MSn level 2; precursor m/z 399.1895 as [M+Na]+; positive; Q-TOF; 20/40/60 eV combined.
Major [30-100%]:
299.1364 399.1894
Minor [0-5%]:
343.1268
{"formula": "C20H28N2O5", "smiles": "CC(C)(C)OC(=O)NCCC(=O)N1CCCC1c1ccc2c(c1)OCCO2", "name": "tert-butyl N-{3-[2-(2,3-dihydro-1,4-benzodioxin-6-yl)pyrrolidin-1-yl]-3-oxopropyl}carbamate"}
